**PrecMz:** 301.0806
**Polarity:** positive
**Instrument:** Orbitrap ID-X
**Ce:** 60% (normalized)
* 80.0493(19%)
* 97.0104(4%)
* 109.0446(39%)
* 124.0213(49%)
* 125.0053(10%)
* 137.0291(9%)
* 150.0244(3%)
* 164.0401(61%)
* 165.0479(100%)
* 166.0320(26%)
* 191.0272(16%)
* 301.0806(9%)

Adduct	[M+H]+
Neutral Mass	300.0733
Formula	C16H13FN2OS
Precursor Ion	C16H14FN2OS+
Fragments	191.0272 C9H7N2OS+; 165.0479 C8H9N2S+; 164.0401 C8H8N2S+; 150.0244 C7H6N2S+; 109.0446 C7H6F+
Rdbe	11
Smiles	Cc1nc2ccc(NC(=O)Cc3ccc(F)cc3)cc2s1
